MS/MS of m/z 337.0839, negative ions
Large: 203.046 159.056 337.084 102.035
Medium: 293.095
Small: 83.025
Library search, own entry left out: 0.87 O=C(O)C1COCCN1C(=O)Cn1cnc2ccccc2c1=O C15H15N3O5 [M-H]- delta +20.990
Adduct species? [M-H]-
Formulas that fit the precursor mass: C18H14N2O5 (+2.7 ppm), C9H19N6O4PS (-4.2 ppm), C18H23ClS2 (-5.3 ppm), C18H15ClN4O (-6.7 ppm), C10H21F2O8P (-9.0 ppm); 95 CHNOPSFCl formulas within 10 ppm
Predicted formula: C18H14N2O5
Can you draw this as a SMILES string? Cc1nnc(-c2ccc(C(=O)OCc3ccc(C(=O)O)cc3)cc2)o1
Record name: 4-{[4-(5-methyl-1,3,4-oxadiazol-2-yl)benzoyloxy]methyl}benzoic acid
Which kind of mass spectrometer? Bruker timsTOF Pro 2
CE: stepped 20/40/60 eV
CCS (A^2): 199.3
